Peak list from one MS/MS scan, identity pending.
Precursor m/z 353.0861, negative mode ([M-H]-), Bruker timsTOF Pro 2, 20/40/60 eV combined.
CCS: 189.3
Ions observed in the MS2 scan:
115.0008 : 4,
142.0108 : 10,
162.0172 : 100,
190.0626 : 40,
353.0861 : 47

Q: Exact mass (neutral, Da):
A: 354.0940
Q: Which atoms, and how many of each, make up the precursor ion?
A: C15H12F3N4O3-
Q: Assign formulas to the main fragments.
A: 190.0626 C9H8N3O2-, 162.0172 C6H3F3NO-, 142.0108 C6H2F2NO-
Q: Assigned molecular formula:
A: C15H13F3N4O3
Q: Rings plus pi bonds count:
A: 10
Q: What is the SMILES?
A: NC(=O)c1ccc(C(=O)NCCOc2ccc(C(F)(F)F)cn2)nc1
